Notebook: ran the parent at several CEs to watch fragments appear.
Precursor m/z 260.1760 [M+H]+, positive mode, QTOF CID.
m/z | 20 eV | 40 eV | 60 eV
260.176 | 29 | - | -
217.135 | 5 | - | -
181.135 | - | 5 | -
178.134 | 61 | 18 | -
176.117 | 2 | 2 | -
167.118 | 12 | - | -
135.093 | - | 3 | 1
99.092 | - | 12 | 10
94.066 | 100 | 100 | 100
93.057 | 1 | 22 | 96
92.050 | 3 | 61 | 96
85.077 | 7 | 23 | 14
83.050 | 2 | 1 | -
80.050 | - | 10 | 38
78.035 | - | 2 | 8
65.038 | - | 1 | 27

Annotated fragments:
178.134 C10H16N3+, 167.118 C9H15N2O+, 99.092 C5H11N2+, 94.066 C6H8N+, 93.057 C6H7N+, 92.050 C6H6N+, 85.077 C4H9N2+, 80.050 C5H6N+
Which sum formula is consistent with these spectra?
C15H21N3O
Proper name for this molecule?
1-cyclobutanecarbonyl-4-[(pyridin-3-yl)methyl]piperazine
Identify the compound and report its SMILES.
O=C(C1CCC1)N1CCN(Cc2cccnc2)CC1
